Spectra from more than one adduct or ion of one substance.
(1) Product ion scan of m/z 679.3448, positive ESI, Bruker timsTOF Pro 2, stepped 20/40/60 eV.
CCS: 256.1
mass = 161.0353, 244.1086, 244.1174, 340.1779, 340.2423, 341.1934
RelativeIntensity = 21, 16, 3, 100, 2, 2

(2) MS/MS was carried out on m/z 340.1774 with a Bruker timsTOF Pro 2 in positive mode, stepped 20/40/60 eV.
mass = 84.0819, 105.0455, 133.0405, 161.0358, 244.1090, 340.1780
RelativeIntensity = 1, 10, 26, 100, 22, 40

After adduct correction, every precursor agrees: 339.1688 from 679.3448 as [2M+H]+, 339.1701 from 340.1774 as [M+H]+.
{"formula": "C18H21N5O2", "fragments": "from the [2M+H]+ precursor, 340.1779 C18H22N5O2+, 244.1086 C13H14N3O2+, 161.0353 C8H5N2O2+", "smiles": "CCc1nccn1C1CCCN(C(=O)c2ccc3[nH]c(=O)[nH]c3c2)C1"}
